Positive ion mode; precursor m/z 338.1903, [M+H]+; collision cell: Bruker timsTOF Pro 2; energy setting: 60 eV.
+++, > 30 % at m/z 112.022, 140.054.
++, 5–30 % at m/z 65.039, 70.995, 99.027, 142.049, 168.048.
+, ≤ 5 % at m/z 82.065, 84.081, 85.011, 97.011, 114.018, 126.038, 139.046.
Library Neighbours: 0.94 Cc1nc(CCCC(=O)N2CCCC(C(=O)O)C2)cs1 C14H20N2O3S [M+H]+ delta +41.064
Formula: C17H27N3O2S
Groups: amide; piperidine; thiazole
Smiles: Cc1nc(CCCC(=O)N2CCC(NC(=O)C(C)C)CC2)cs1
